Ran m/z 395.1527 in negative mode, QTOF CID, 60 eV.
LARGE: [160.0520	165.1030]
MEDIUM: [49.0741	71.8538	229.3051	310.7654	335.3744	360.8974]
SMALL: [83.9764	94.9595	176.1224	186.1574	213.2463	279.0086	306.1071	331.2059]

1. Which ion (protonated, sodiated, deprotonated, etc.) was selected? [M-H]-
2. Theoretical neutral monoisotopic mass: 396.1598
3. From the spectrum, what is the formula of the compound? C21H21FN4O3
4. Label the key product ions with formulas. 165.1030 C9H13N2O-; 160.0520 C8H6N3O-
5. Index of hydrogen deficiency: 13
6. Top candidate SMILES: c1(C(=O)Nc2ccc(Oc3ccc(F)cc3)nc2)cnn(C2CCOCC2)c1C
7. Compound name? N-[6-(4-fluorophenoxy)pyridin-3-yl]-5-methyl-1-(oxan-4-yl)-1H-pyrazole-4-carboxamide
